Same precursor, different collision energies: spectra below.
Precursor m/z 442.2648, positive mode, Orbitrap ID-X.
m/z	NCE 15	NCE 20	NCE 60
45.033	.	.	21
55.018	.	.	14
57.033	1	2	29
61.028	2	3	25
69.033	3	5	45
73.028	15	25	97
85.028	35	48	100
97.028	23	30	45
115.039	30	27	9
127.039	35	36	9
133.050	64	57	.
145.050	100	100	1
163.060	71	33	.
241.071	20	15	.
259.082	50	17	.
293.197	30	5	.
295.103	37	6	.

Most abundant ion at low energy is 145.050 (C6H9O4+); at high energy it is 85.028 (C4H5O2+).
1. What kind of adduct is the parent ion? [M+NH4]+
2. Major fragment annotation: 295.103 C11H19O9+; 293.197 C14H29O6+; 259.082 C11H15O7+; 241.071 C11H13O6+; 163.060 C6H11O5+; 145.050 C6H9O4+; 133.050 C5H9O4+; 127.039 C6H7O3+
3. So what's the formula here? C19H36O10
4. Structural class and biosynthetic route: Fatty acids / Fatty acyl glycosides
5. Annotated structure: CCCCCCCCOC1OC(COC2OCC(O)C(O)C2O)C(O)C(O)C1O
6. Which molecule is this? (2R,3R,4S,5S,6R)-2-octoxy-6-[[(2S,3R,4S,5R)-3,4,5-trihydroxyoxan-2-yl]oxymethyl]oxane-3,4,5-triol
